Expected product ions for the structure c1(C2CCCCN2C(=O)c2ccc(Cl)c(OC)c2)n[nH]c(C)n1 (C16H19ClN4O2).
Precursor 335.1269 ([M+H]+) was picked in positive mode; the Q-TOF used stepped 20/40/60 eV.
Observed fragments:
77.039; 0.09 (C6H5+) | 111.000; 0.13 (C6H4Cl+) | 113.016; 0.03 (C6H6Cl+) | 125.987; 0.15 | 141.011; 0.22 (C7H6ClO+) | 150.103; 0.05 (C8H12N3+) | 165.114; 0.03 (C8H13N4+) | 169.006; 1.00 (C8H6ClO2+) | 335.127; 0.65 (C16H20ClN4O2+)
CCS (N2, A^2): 181.6
